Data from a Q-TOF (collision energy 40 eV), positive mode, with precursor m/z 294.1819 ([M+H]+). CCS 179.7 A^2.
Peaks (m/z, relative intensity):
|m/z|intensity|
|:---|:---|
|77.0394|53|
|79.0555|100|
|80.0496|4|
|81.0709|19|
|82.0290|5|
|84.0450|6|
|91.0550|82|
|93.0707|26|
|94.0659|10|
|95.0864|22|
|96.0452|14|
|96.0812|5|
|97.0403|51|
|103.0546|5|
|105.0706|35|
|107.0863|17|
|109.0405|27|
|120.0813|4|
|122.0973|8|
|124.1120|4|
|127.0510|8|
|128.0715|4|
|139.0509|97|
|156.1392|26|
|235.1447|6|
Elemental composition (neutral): C15H23N3O3. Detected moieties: methoxy; urea. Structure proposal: COCC1(C2CCC2)CN(C(=O)NCc2cnc(C)o2)C1.
